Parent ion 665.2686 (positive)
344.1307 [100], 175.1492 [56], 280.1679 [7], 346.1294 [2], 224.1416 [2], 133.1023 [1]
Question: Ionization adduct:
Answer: [2M+Na]+
Question: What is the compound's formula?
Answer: C17H23NO3S
Question: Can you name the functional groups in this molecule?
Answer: sulfone, benzene ring
Question: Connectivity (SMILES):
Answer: Cc1cc(C(C)(C)C)cc(C)c1CS(=O)(=O)Cc1ccon1
Question: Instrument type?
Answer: Bruker timsTOF Pro 2
Question: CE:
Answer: stepped 20/40/60 eV
Question: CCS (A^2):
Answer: 255.5
